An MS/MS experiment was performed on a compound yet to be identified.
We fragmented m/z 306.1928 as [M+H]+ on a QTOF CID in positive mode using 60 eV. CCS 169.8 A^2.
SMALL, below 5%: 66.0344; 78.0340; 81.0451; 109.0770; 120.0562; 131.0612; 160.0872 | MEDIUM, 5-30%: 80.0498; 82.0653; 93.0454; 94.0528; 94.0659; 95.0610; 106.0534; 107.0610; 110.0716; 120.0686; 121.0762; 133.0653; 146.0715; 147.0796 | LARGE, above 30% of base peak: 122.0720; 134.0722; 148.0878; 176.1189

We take [M+H]+, so the intact neutral weighs 306.1928 - 1.0073 = 305.1855 Da.
Got 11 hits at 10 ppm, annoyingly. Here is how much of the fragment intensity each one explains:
C15H23N5O2 +1.1 ppm, 100%
C12H24FN5O3 -2.6 ppm, 19%
C13H28N3O3P -4.3 ppm, 19%
C13H22F3N5 +9.2 ppm, 48%
C15H23N5O2 was retained as the molecular formula: +1.1 ppm, RDBE 7, best fragment agreement.
Which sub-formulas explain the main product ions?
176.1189 C10H14N3+, loss of C5H10N2O2
148.0878 C8H10N3+, loss of C7H14N2O2
134.0722 C7H8N3+, loss of C8H16N2O2
122.0720 C6H8N3+, loss of C9H16N2O2
107.0610 C6H7N2+, loss of C9H17N3O2
95.0610 C5H7N2+, loss of C10H17N3O2
93.0454 C5H5N2+, loss of C10H19N3O2
Bond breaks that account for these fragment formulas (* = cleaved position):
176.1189 *C1CCCN(c2ccc(C)nn2)C1
95.0610 *c1ccc(C)nn1
93.0454 *c1ccc(C)nn1
Formula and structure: C15H23N5O2; n1nc(C)ccc1N1CCCC(N(C)C(=O)CC(=O)NC)C1
